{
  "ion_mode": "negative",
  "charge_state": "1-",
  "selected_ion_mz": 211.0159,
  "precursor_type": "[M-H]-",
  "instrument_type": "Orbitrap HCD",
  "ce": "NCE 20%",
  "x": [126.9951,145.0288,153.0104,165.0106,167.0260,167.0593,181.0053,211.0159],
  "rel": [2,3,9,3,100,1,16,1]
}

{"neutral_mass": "212.0240", "formula": "C10H9ClO3", "rdbe": "6", "groups": "carboxylic acid, benzene ring, aryl chloride", "smiles": "Clc1ccc2c(c1)C(C(=O)O)CCO2"}
